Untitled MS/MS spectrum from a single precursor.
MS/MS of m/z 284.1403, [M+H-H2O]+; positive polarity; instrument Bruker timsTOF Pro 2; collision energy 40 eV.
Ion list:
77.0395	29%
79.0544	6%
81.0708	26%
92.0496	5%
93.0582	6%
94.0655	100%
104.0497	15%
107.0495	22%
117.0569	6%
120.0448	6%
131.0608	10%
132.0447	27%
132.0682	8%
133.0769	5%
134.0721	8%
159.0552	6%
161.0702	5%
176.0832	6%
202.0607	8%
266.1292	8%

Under [M+H-H2O]+, neutral M equals 284.1403 + 17.0033 = 301.1436 Da.
The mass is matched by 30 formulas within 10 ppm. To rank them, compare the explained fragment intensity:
C16H19N3O3 +3.1 ppm, 100%
C10H20N7O2P +6.6 ppm, 100%
C9H16FN9O2 +8.3 ppm, 100%
C11H20ClN7O +6.0 ppm, 97%
C13H20FN3O4 -0.7 ppm, 95%
Coverage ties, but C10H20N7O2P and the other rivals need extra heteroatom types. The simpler C16H19N3O3 is right (+3.1 ppm; RDBE 9).
Consistent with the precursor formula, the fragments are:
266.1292 C16H16N3O+, loss of water (H2O)
202.0607 C10H8N3O2+, loss of C6H10
132.0682 C8H8N2+, loss of C8H10NO2
132.0447 C8H6NO+, loss of C8H12N2O
131.0608 C8H7N2+, loss of C8H11NO2
104.0497 C7H6N+, loss of C9H12N2O2
94.0655 C6H8N+, loss of C10H10N2O2
81.0708 C6H9+, loss of C10H9N3O2
77.0395 C6H5+, loss of C10H13N3O2; phenyl
The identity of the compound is O=C(Cc1noc(CC2(O)CCCC2)n1)Nc1ccccc1, formula C16H19N3O3.
